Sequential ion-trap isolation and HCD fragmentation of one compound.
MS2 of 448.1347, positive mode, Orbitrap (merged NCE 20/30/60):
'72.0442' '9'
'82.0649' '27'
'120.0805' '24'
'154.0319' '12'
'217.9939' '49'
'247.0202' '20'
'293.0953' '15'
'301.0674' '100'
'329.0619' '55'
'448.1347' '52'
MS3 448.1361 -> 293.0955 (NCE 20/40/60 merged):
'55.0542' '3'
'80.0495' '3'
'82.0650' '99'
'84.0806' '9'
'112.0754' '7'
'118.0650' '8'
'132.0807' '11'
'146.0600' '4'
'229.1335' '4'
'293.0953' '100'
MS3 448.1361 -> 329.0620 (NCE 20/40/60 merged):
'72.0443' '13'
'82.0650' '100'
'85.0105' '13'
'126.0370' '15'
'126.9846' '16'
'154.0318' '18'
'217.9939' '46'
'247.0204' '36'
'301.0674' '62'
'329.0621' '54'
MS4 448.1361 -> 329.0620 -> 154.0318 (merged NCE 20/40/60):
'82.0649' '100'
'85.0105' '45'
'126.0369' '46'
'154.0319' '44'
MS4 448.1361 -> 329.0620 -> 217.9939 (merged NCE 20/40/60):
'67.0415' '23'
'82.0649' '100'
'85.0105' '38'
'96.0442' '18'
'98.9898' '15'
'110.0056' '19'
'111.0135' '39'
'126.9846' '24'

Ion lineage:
C21H26N3O4S2+ -(C7H9NOS)-> C14H17N2O3S+
C21H26N3O4S2+ -(C8H9N)-> C13H17N2O4S2+ -(C6H9NO3S)-> C7H8NOS+
C21H26N3O4S2+ -(C8H9N)-> C13H17N2O4S2+ -(C6H9NO)-> C7H8NO3S2+
- What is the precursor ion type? [M+H]+
- Which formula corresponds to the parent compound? C21H25N3O4S2
- Write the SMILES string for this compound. CN(C)C(=O)c1csc(S(=O)(=O)N2CCC(C(=O)N3CCc4ccccc43)CC2)c1
- Substance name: 5-{[4-(2,3-DIHYDRO-1H-INDOLE-1-CARBONYL)PIPERIDIN-1-YL]SULFONYL}-N,N-DIMETHYLTHIOPHENE-3-CARBOXAMIDE
